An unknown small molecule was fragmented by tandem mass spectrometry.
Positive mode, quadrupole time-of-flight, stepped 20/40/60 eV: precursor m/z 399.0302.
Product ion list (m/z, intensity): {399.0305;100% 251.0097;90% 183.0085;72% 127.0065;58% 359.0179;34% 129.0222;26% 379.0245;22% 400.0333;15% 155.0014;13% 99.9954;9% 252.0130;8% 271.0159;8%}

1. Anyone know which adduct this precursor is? [M+H]+
2. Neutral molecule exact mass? 398.0216
3. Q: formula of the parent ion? C16H11ClF3N4OS+
4. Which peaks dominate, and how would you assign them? 379.0245 C16H10ClF2N4OS+; 359.0179 C16H9ClFN4OS+; 155.0014 C6H4ClN2O+
5. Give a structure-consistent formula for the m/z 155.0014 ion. C6H4ClN2O+
6. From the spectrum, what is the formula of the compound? C16H10ClF3N4OS
7. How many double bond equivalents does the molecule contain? 12
8. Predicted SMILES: Cc1ncc(Cl)c(C(=O)Nc2nc(-c3ccccc3C(F)(F)F)cs2)n1
